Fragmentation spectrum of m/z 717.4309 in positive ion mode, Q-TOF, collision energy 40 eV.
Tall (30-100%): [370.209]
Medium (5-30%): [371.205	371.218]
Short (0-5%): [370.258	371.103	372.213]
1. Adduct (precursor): [2M+Na]+
2. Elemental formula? C19H29N3O3
